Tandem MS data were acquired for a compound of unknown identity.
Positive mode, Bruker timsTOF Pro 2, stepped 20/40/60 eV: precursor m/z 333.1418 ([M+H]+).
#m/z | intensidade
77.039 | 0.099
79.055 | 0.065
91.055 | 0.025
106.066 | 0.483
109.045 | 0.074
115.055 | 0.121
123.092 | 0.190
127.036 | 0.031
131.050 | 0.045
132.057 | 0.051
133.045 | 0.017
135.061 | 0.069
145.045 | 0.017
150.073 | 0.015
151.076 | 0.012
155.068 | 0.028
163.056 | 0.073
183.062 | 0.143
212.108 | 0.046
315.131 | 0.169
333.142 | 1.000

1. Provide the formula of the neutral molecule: C18H18F2N2O2
2. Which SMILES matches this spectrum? Cc1ccnc(CNC(=O)C2Cc3ccccc3OC2C(F)F)c1
3. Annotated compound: rac-(2R,3R)-2-(difluoromethyl)-N-[(4-methylpyridin-2-yl)methyl]-3,4-dihydro-2H-1-benzopyran-3-carboxamide
